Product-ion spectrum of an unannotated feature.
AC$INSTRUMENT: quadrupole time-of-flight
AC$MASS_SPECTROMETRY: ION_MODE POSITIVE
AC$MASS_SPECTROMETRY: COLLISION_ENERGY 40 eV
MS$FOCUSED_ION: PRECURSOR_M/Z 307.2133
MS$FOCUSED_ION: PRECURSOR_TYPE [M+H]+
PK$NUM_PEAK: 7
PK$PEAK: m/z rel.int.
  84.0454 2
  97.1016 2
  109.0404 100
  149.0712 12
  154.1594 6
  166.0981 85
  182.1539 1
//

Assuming [M+H]+, what neutral mass results? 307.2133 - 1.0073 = 306.2060 Da.
Taking C16H26N4O2 from the 11 candidates at 10 ppm (+1.5 ppm error, RDBE 6).
Fragment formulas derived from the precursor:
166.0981 C8H12N3O+, loss of C8H15NO
154.1594 C10H20N+, loss of C6H7N3O2
149.0712 C8H9N2O+, loss of C8H18N2O
109.0404 C5H5N2O+, loss of C11H22N2O
Compound: N-(cyclohexylmethyl)-2-methyl-2-[(5-methyl-1H-pyrazol-4-yl)formamido]propanamide. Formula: C16H26N4O2. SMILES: C1CCCCC1CNC(=O)C(C)(C)NC(=O)c1cn[nH]c1C.
